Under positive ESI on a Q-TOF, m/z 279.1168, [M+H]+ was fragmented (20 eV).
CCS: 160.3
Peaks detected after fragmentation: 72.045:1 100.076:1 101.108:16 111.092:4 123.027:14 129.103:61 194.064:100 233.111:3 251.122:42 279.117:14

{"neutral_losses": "CO (carbon monoxide) to 251.122", "formula": "C14H18N2O2S", "groups": "amide; lactam; thioether; benzene ring; piperazine", "smiles": "CCC1C(=O)NCCN1C(=O)CSc1ccccc1"}
